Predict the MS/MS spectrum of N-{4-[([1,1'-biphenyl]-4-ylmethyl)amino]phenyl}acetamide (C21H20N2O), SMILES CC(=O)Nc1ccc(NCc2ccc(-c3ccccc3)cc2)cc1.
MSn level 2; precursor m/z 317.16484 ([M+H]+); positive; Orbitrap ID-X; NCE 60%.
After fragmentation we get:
167.08562	100
152.06218	11
165.07010	11
166.07787	3
121.07608	3
